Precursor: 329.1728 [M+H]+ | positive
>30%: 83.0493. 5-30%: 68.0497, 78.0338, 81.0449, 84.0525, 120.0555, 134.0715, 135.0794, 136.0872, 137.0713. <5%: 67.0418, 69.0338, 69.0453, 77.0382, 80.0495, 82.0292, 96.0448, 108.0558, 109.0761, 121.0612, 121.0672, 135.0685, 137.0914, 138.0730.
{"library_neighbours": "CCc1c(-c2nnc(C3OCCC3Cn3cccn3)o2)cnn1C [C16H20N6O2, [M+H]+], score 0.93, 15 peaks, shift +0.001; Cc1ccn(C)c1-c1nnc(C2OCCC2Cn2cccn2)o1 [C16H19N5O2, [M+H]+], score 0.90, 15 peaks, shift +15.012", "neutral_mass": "328.1648", "candidate_formulas": "C13H29O7P (+1.3 ppm), C16H20N6O2 (+2.3 ppm), C17H25FO5 (-9.4 ppm); 46 CHNOPSFCl formulas within 10 ppm", "formula": "C16H20N6O2", "smiles": "O1CCC(Cn2cccn2)C1c1nnc(-c2cn(C)nc2CC)o1", "name": "2-(3-ethyl-1-methyl-1H-pyrazol-4-yl)-5-[(2S,3S)-3-[(1H-pyrazol-1-yl)methyl]oxolan-2-yl]-1,3,4-oxadiazole", "instrument": "Bruker timsTOF Pro 2", "collision_energy": "60 eV", "ccs": "181.1"}
